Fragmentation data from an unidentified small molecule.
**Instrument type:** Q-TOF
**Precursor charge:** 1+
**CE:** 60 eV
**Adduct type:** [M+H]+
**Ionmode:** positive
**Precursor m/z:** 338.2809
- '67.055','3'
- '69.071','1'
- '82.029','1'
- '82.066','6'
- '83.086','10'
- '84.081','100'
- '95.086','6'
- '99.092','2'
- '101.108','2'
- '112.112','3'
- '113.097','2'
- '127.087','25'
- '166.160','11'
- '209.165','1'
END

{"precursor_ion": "C19H36N3O2+", "fragments": "166.160 C11H20N+, 127.087 C6H11N2O+, 95.086 C7H11+, 84.081 C5H10N+, 83.086 C6H11+, 82.066 C5H8N+, 67.055 C5H7+", "formula": "C19H35N3O2", "smiles": "CC(NC(=O)NCC1CCCN1C1CCCCC1)C1CCOCC1"}
